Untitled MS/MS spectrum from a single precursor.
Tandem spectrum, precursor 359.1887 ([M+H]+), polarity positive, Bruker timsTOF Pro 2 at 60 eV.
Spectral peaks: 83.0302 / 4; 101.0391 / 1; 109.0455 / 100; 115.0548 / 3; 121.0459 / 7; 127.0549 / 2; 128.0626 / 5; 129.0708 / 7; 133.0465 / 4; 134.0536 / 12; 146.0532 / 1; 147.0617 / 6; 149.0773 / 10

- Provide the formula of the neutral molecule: C19H23FN4O2
- Deduced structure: c1cc(F)ccc1CC1(C(=O)N2CC(OC)C(c3cn(C)nn3)C2)CC1
